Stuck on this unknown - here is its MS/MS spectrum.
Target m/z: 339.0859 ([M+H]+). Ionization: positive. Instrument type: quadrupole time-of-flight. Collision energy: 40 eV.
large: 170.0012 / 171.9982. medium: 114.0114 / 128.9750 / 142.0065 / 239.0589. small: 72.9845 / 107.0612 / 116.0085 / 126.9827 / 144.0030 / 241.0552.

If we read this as [M+H]+, the neutral should be 339.0859 - 1.0073 = 338.0786 Da.
Of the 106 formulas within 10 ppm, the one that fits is C14H15ClN4O4 (+1.3 ppm, RDBE 9).
MS2 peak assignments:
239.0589 C11H12ClN2O2+, loss of C3H4N2O2
170.0012 C7H5ClNO2+, loss of C7H11N3O2
142.0065 C6H5ClNO+, loss of C8H11N3O3
114.0114 C5H5ClN+, loss of C9H11N3O4
Rough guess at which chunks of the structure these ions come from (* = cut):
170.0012 *C(=O)c1cnc(OC)c(Cl)c1
142.0065 *c1cnc(OC)c(Cl)c1
114.0114 *c1cnc(*)c(Cl)c1
Correct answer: COc1ncc(C(=O)NC2COCC2Oc2cn[nH]c2)cc1Cl with formula C14H15ClN4O4
